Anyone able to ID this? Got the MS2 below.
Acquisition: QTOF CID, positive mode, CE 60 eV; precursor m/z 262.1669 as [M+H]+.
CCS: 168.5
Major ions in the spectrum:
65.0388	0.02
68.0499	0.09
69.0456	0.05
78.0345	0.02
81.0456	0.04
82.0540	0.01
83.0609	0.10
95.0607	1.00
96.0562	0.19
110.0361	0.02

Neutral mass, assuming [M+H]+: 262.1669 - 1.0073 = 261.1596 Da.
How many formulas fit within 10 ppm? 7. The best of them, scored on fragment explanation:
C10H20FN5O2 -1.8 ppm, 100%
C13H19N5O +2.5 ppm, 100%
C11H24N3O2P -3.8 ppm, 99%
Rather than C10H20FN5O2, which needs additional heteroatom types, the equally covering C13H19N5O is selected (+2.5 ppm, RDBE 7).
Fragment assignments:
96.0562 C4H6N3+, loss of C9H14N2O
95.0607 C5H7N2+, loss of C8H13N3O
83.0609 C4H7N2+, loss of C9H13N3O
81.0456 C4H5N2+, loss of C9H15N3O
69.0456 C3H5N2+, loss of C10H15N3O
Taken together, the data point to Cc1cnn(CC(=O)Nc2cnn(C(C)(C)C)c2)c1 (C13H19N5O).
